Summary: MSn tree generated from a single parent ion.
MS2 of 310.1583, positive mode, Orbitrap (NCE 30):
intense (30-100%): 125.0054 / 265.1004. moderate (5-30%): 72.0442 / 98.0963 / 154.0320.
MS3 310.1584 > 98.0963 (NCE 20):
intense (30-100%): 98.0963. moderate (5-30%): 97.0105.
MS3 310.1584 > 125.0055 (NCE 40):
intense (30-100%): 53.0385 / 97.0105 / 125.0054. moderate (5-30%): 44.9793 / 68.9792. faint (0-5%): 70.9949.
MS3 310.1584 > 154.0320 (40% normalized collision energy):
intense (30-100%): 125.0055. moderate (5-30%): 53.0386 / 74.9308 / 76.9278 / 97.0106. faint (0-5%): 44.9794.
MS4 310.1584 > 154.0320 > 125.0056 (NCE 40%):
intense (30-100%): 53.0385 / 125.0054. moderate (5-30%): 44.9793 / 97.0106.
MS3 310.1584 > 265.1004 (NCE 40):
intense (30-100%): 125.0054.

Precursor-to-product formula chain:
C15H24N3O2S+ -(C9H12N2O2S)-> C6H12N+
C15H24N3O2S+ -(C9H19N3O)-> C6H5OS+
C15H24N3O2S+ -(C8H16N2O)-> C7H8NOS+ -(CH3N)-> C6H5OS+
C15H24N3O2S+ -(C2H7N)-> C13H17N2O2S+
Q: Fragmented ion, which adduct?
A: [M+H]+
Q: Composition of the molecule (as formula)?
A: C15H23N3O2S
Q: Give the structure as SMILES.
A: Cc1csc(C(=O)NCC2CCN(C(=O)N(C)C)CC2)c1
